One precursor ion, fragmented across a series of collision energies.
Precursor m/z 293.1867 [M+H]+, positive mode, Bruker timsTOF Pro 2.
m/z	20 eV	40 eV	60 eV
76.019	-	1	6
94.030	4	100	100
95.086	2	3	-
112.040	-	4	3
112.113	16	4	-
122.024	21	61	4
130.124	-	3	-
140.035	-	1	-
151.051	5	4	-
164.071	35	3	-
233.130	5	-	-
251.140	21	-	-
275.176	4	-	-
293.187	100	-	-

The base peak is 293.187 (C16H25N2O3+) when the collision energy is low and 94.030 (C5H4NO+) when it is high.
What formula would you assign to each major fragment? 251.140 C13H19N2O3+; 164.071 C9H10NO2+; 122.024 C6H4NO2+; 112.113 C7H14N+; 94.030 C5H4NO+. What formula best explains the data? C16H24N2O3. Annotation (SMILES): CC(C)Oc1ccc(C(=O)N2CCC(CO)CC2C)nc1.
